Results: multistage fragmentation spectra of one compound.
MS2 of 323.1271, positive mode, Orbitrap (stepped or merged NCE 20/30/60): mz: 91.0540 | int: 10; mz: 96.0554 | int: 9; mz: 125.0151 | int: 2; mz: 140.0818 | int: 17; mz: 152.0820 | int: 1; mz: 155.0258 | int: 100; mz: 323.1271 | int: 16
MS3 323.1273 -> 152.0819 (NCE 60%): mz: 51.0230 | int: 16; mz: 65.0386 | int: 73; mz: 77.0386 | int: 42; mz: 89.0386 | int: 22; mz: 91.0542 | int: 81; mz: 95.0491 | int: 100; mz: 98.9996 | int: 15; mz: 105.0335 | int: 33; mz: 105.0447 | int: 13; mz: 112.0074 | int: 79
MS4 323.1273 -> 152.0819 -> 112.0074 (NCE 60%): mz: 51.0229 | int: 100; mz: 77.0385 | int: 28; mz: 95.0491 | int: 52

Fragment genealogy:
C15H20ClN4O2+ -(C8H10ClNO)-> C7H10N3O+
What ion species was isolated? [M+H]+. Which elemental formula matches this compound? C15H19ClN4O2. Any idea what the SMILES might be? COc1ccc(CNCc2nnc3n2CCOCC3)c(Cl)c1.
